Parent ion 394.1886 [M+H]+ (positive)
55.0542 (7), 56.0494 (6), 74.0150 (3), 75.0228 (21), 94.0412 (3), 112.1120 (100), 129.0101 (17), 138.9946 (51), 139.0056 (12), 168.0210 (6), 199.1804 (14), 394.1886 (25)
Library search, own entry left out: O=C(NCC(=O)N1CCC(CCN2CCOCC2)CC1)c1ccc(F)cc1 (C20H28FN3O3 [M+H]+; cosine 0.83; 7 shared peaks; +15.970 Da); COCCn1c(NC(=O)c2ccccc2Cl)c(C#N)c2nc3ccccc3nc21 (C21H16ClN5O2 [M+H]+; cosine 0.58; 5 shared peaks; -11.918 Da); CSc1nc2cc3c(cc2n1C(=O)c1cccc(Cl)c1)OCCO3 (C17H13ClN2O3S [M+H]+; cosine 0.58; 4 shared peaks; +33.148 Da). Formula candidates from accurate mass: C20H28ClN3O3 (-1.5 ppm), C11H30ClFN7O3P (-1.8 ppm), C15H25F2N5O5 (-2.7 ppm), C13H24F5N5O3 (+3.5 ppm); 41 CHNOPSFCl formulas within 5 ppm. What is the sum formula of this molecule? C20H28ClN3O3. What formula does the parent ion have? C20H29ClN3O3+. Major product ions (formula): 199.1804 C11H23N2O+, 168.0210 C8H7ClNO+, 138.9946 C7H4ClO+, 112.1120 C7H14N+, 75.0228 C6H3+, 74.0150 C6H2+, 56.0494 C3H6N+, 55.0542 C4H7+. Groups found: amide; tertiary amine; benzene ring; piperidine; morpholine; aryl chloride. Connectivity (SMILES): c1(Cl)cccc(C(=O)NCC(=O)N2CCC(CCN3CCOCC3)CC2)c1. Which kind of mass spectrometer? Orbitrap ID-X, MSn scans merged into one pseudo-MS2. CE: stepped or merged NCE 20/30/40/45/60.
